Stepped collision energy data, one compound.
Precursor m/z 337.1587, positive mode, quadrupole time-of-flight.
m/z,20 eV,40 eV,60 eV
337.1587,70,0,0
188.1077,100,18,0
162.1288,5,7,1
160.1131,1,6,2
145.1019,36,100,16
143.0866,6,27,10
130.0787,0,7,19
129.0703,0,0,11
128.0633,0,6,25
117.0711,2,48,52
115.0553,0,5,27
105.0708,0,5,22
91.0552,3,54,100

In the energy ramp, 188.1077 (C12H14NO+) starts as the base peak and 91.0552 (C7H7+) ends as it.
adduct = [M+H]+
fragments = 188.1077 C12H14NO+; 145.1019 C11H13+; 143.0866 C11H11+; 130.0787 C10H10+; 128.0633 C10H8+; 117.0711 C9H9+; 115.0553 C9H7+; 105.0708 C8H9+
formula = C17H24N2O3S
smiles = O=C(NCC1CCS(=O)(=O)C1)N1CCC(Cc2ccccc2)C1
